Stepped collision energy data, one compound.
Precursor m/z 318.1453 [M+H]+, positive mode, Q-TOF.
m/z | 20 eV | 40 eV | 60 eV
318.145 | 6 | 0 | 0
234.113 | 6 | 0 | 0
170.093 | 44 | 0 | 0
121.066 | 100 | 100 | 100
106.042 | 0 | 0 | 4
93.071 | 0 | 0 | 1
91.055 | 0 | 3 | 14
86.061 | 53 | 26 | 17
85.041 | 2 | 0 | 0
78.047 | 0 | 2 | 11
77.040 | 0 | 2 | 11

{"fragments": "170.093 C7H12N3O2+, 121.066 C8H9O+, 91.055 C7H7+, 86.061 C4H8NO+, 78.047 C6H6+, 77.040 C6H5+", "formula": "C16H19N3O4", "smiles": "COc1ccc(CC(=O)N2CCOCC2c2nc(C)no2)cc1", "name": "2-(4-methoxyphenyl)-1-[3-(3-methyl-1,2,4-oxadiazol-5-yl)morpholin-4-yl]ethan-1-one"}
